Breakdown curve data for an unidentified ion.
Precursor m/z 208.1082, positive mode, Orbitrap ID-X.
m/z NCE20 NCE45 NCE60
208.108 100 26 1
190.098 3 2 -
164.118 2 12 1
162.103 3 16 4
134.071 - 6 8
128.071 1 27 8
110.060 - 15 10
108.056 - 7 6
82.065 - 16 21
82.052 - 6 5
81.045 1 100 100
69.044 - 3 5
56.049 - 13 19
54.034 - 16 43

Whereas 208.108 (C10H14N3O2+) is the most intense fragment under gentle conditions, 81.045 (C4H5N2+) prevails under harsh ones.
Q: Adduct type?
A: [M+H]+
Q: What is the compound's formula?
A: C10H13N3O2
Q: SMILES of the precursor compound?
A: O=C(O)C1CCCN(c2cnccn2)C1
Q: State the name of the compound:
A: 1-(Pyrazin-2-yl)piperidine-3-carboxylic acid
